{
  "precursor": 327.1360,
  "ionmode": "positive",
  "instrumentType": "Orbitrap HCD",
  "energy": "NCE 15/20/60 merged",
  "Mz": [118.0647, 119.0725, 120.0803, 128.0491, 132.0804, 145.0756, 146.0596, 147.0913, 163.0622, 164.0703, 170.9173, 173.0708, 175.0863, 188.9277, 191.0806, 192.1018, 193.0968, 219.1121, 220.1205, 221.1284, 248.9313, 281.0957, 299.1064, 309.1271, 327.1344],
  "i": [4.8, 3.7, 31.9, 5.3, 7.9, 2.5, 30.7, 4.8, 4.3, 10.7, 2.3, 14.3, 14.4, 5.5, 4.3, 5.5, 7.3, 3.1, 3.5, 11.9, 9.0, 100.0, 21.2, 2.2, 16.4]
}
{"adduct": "[M+H]+", "formula": "C15H22N2O4S", "groups": "sulfonamide; carbamate; benzene ring", "smiles": "CCCS(=O)(=O)N1CCc2ccc(NC(=O)OCC)cc2C1"}
